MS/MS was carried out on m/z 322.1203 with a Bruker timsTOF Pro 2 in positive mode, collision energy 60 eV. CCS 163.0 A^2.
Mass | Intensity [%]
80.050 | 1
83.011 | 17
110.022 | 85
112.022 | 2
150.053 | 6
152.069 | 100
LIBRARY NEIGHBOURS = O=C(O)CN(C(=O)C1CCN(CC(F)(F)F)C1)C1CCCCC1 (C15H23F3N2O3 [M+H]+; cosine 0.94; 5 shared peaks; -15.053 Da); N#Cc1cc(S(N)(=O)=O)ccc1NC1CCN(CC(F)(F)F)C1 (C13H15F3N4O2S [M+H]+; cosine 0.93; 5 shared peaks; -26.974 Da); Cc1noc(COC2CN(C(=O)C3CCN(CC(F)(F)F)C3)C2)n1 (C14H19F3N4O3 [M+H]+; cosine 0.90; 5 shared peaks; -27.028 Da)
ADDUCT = [M+H]+
NEUTRAL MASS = 321.1123
CANDIDATE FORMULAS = C13H18F3N3OS (+2.4 ppm), C14H19F3NO2P (+7.7 ppm), C13H24ClN3S2 (+9.4 ppm); 51 CHNOPSFCl formulas within 10 ppm
FORMULA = C13H18F3N3OS
FRAGMENTS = 152.069 C6H9F3N+; 150.053 C6H7F3N+; 110.022 C3H3F3N+; 83.011 C2H2F3+
SMILES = CN(CCc1nccs1)C(=O)C1CCCN1CC(F)(F)F
